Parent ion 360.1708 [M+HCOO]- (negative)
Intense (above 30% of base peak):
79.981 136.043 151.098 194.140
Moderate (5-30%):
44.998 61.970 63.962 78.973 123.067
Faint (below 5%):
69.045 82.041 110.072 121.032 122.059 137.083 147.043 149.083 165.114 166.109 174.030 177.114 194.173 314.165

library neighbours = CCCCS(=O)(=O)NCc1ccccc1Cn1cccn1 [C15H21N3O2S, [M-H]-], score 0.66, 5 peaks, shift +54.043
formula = C13H25N5O2S
fragments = 136.043 C4H10NO2S-; 79.981 H2NO2S-; 63.962 O2S-
smiles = CCCCS(=O)(=O)NCCNc1cc(NCC)nc(C)n1
instrument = Orbitrap ID-X
collision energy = 60% (normalized)
